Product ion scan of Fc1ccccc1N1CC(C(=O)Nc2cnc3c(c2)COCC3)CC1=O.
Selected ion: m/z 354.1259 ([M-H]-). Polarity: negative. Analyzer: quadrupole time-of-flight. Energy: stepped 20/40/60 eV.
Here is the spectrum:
mz <- c(354.1260, 231.0788, 203.0818, 173.0729, 144.0467, 134.0607, 132.0440)
abundance <- c(48, 999, 271, 69, 40, 97, 20)
CCS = 201.4
